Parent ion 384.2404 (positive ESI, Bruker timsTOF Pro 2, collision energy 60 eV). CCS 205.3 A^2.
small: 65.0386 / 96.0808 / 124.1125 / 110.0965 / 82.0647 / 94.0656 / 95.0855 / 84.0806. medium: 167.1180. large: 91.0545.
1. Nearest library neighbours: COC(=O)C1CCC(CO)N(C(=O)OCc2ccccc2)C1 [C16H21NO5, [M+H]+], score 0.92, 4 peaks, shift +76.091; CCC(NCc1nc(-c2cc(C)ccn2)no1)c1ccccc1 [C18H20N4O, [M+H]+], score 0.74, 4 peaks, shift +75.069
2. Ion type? [M+H]+
3. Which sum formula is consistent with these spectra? C21H29N5O2
4. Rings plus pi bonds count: 10
5. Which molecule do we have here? 8-benzyl-N-(3-methoxy-1-methyl-1H-pyrazol-4-yl)-2,8-diazaspiro[4.5]decane-2-carboxamide
6. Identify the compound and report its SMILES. COc1nn(C)cc1NC(=O)N1CCC2(CCN(Cc3ccccc3)CC2)C1
